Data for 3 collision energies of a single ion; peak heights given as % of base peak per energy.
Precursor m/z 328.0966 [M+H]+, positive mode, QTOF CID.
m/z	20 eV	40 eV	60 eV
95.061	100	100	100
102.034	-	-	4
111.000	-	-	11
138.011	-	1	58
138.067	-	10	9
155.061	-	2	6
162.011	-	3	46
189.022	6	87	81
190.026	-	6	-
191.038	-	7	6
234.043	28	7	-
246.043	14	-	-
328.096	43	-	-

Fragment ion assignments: 246.043 C12H9ClN3O+; 234.043 C11H9ClN3O+; 189.022 C10H6ClN2+; 111.000 C6H4Cl+; 95.061 C5H7N2+. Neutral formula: C16H14ClN5O. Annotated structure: Cc1n[nH]cc1CNC(=O)c1ccnc(-c2ccc(Cl)cc2)n1.
